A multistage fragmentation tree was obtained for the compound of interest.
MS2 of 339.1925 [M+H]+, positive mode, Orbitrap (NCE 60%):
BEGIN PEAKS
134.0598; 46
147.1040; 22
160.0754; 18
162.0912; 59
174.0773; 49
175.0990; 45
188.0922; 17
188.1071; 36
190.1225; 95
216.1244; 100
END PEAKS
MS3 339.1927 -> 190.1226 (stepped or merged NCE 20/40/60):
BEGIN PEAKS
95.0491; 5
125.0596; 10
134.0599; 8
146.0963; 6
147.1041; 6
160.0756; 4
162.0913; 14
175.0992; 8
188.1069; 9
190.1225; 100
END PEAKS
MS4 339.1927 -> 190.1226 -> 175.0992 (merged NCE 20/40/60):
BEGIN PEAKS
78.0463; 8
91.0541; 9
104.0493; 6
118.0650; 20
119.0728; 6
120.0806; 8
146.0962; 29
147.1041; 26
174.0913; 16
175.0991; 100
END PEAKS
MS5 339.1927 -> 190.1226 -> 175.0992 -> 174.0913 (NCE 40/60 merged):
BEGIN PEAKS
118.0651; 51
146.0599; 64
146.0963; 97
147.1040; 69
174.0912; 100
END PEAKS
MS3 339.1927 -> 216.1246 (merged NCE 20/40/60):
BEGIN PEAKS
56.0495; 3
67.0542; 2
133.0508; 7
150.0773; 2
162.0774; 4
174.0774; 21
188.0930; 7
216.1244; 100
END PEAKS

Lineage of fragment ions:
C18H23N6O+ -(C6H7N5)-> C12H16NO+ -(CH3)-> C11H13NO+ -(H)-> C11H12NO+
C18H23N6O+ -(C7H9NO)-> C11H14N5+
{"formula": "C18H22N6O", "smiles": "COc1cccc(N2CCCC(Nc3ncnc4c3cnn4C)C2)c1"}
